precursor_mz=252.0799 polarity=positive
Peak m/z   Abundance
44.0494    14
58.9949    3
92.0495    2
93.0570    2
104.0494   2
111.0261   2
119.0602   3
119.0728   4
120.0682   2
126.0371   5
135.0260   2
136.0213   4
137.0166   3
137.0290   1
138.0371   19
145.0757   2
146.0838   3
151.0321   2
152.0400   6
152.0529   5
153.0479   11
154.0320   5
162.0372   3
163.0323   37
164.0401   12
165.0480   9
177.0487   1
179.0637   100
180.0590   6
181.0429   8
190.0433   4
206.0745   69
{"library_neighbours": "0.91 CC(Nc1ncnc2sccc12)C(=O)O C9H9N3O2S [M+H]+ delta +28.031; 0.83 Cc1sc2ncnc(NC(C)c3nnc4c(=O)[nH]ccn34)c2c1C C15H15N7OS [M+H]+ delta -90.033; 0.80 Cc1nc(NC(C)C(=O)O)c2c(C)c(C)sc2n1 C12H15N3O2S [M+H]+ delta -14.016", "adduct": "[M+H]+", "candidate_formulas": "C10H15ClFNO3 (+0.7 ppm), C11H13N3O2S (-0.9 ppm), C9H15FNO4P (+1.4 ppm), C9H7F2N7 (-1.9 ppm); 10 CHNOPSFCl formulas within 5 ppm", "formula": "C11H13N3O2S", "fragments": "206.0745 C10H12N3S+, 165.0480 C8H9N2S+, 164.0401 C8H8N2S+, 163.0323 C8H7N2S+, 44.0494 C2H6N+", "smiles": "Cc1sc2ncnc(NC(C)C(=O)O)c2c1C", "instrument": "Orbitrap ID-X", "collision_energy": "NCE 60"}
